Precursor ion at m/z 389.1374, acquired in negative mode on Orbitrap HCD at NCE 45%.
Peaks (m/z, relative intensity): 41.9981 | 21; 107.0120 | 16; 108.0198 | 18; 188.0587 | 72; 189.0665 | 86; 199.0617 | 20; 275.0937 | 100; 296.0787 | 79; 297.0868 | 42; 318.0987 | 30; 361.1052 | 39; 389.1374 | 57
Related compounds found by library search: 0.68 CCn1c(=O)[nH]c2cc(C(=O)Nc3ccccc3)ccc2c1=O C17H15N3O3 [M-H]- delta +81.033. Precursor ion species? [M-H]-. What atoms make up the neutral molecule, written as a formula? C20H18N6O3. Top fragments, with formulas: 297.0868 C14H11N5O3-, 296.0787 C14H10N5O3-, 189.0665 C10H9N2O2-. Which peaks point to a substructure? 41.9981 = cyanate. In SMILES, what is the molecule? CCn1c(=O)[nH]c2cc(C(=O)Nc3cnn(Cc4cccnc4)c3)ccc2c1=O.
